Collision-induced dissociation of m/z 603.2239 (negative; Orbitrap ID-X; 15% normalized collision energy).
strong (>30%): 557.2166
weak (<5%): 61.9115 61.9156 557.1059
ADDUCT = [M+HCOO]-
FORMULA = C26H34N6O6S
GROUPS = carboxylic acid; amide; sulfonamide; guanidine; benzene ring; pyrrolidine
SMILES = c1ccc(S(=O)(=O)N2CCCC2C(=O)NC(Cc2ccc(NC(=O)CCCCN=C(N)N)cc2)C(=O)O)cc1
